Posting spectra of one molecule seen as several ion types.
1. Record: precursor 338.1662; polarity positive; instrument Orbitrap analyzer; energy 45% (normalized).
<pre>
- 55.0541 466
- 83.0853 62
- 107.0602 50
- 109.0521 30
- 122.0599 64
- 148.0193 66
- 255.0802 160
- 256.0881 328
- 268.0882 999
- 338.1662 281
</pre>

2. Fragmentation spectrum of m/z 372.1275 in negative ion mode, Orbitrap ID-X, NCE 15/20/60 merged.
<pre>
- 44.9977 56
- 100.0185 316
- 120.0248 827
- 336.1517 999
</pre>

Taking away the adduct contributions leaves 337.1589 from 338.1662 as [M+H]+, 337.1581 from 372.1275 as [M+Cl]-.
{"formula": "C20H20FN3O", "fragments": "from the [M+H]+ precursor, 268.0882 C15H11FN3O+; 256.0881 C14H11FN3O+; 148.0193 C8H3FNO+; 122.0599 C7H8NO+; 55.0541 C4H7+", "smiles": "CC1CCCCN1c1ccc(NC(=O)c2ccc(C#N)cc2F)cc1"}
